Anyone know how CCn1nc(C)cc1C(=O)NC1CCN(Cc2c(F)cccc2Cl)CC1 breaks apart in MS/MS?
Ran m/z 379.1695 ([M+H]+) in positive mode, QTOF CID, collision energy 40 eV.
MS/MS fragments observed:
109.0400 (8, C5H5N2O+), 137.0713 (21, C7H9N2O+), 143.0062 (100, C7H5ClF+), 172.0329 (2, C8H8ClFN+), 226.0796 (44, C12H14ClFN+)
